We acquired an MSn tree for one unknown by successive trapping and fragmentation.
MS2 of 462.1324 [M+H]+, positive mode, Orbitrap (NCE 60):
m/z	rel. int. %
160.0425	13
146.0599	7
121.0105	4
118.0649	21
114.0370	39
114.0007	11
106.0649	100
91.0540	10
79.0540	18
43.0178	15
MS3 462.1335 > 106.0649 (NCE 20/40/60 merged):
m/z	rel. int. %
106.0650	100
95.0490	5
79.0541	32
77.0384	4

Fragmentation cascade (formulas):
C21H24N3O7S+ -(C14H16N2O7S)-> C7H8N+
Question: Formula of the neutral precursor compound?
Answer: C21H23N3O7S
Question: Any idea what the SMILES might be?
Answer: Cc1oc(=O)oc1COC(=O)C1N2C(=O)C(NC(=O)C(N)c3ccccc3)C2SC1(C)C
Question: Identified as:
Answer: Lenampicillin
